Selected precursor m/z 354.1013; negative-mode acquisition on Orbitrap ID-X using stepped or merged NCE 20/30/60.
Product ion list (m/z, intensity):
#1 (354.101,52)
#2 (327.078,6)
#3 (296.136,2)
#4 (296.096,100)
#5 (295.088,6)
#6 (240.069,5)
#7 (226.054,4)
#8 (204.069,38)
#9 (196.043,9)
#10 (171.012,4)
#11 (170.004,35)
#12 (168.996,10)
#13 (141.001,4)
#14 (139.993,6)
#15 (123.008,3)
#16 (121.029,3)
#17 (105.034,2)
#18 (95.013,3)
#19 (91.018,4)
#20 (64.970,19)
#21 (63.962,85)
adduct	[M-H]-
precursor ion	C16H20NO6S-
formula	C16H21NO6S
smiles	COc1cc(C(=O)O)ccc1S(=O)(=O)N(CC1CCOC1)C1CC1
